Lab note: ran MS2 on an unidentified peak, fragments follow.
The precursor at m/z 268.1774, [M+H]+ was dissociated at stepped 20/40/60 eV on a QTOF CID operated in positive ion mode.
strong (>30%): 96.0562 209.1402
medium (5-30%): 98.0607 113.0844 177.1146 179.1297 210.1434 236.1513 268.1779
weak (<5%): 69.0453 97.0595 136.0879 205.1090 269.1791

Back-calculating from [M+H]+, 268.1774 - 1.0073 yields a neutral mass of 267.1701 Da.
Only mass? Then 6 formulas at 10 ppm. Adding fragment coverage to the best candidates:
C9H22FN5O3 -2.0 ppm, 68%
C12H21N5O2 +2.2 ppm, 94%
C10H26N3O3P -3.9 ppm, 70%
C11H26ClN3O2 -4.6 ppm, 62%
Formula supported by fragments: C12H21N5O2, +2.2 ppm, RDBE 5.
Major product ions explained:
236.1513 C11H18N5O+, loss of methanol (CH4O)
209.1402 C10H17N4O+, loss of C2H5NO
179.1297 C9H15N4+, loss of C3H7NO2
177.1146 C9H13N4+, loss of C3H9NO2
136.0879 C7H10N3+, loss of C5H12N2O2
98.0607 C5H8NO+, loss of C7H14N4O
96.0562 C4H6N3+, loss of C8H16N2O2
Identified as 2-(methoxymethyl)-N-methyl-1-[(2-methyl-2H-1,2,3-triazol-4-yl)methyl]pyrrolidine-2-carboxamide (C12H21N5O2); SMILES: CNC(=O)C1(COC)CCCN1Cc1cnn(C)n1
